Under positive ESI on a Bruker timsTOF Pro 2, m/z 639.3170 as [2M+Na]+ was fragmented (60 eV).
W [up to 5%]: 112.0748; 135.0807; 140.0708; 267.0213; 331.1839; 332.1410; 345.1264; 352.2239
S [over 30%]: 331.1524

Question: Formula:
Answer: C18H20N4O
Question: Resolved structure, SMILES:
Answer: Cc1cc(C)n(CC2CCCN2C(=O)c2cccc(C#N)c2)n1
Question: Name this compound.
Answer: 3-{2-[(3,5-dimethyl-1H-pyrazol-1-yl)methyl]pyrrolidine-1-carbonyl}benzonitrile
